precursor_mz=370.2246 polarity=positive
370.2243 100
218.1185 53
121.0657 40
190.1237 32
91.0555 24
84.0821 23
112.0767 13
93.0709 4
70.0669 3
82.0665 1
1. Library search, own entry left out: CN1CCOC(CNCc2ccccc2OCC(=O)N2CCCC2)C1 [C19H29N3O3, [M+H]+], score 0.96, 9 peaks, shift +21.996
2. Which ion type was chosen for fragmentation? [M+H]+
3. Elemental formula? C20H27N5O2
4. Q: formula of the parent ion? C20H28N5O2+
5. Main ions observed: 218.1185 C13H16NO2+; 190.1237 C12H16NO+; 121.0657 C8H9O+; 112.0767 C6H10NO+; 93.0709 C7H9+; 91.0555 C7H7+; 84.0821 C5H10N+
6. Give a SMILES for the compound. Cc1nc2n(n1)CC(NCc1ccccc1OCC(=O)N1CCCC1)CC2
7. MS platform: Bruker timsTOF Pro 2
8. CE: stepped 20/40/60 eV
9. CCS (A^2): 184.8
